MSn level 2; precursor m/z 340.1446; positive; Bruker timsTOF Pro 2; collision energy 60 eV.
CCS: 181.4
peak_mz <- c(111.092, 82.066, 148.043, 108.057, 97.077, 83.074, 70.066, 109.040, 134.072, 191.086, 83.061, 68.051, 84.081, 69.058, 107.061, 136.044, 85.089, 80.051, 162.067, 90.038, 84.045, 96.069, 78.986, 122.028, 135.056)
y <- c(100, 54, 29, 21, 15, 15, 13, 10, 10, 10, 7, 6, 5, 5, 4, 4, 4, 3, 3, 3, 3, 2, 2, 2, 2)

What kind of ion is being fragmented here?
[M+H]+
Exact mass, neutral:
339.1365
Identify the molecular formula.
C14H21N5O3S
Which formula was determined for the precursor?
C14H22N5O3S+
Elucidated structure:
Cn1cc(-c2cc(CN3CCCN(S(C)(=O)=O)CC3)on2)cn1
